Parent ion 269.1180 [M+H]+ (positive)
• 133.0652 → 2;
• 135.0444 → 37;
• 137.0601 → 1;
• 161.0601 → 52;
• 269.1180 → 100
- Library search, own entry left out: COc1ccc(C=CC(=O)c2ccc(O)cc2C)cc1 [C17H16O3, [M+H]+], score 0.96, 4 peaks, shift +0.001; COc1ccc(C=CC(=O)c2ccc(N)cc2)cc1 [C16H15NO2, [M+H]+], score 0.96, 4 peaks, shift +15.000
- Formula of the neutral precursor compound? C17H16O3
- Give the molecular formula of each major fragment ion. 161.0601 C10H9O2+, 135.0444 C8H7O2+
- Is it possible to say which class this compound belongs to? Linear 1,3-diarylpropanoids / Chalcones and dihydrochalcones
- Annotated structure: COc1ccc(C=CC(=O)c2ccc(OC)cc2)cc1
- Title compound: 4,4'-Dimethoxychalcone
- Which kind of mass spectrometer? Orbitrap ID-X
- Energy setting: NCE 20
